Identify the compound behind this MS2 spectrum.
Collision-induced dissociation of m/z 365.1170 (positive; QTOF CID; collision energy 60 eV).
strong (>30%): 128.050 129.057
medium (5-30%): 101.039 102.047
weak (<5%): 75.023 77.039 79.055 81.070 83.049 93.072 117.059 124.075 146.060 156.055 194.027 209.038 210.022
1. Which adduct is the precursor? [M+H]+
2. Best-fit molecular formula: C17H20N2O5S
3. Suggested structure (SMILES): C(=O)(O)C(CNS(=O)(=O)c1ccc2ncccc2c1)CC1CCOC1
4. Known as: 2-[(oxolan-3-yl)methyl]-3-(quinoline-6-sulfonamido)propanoic acid
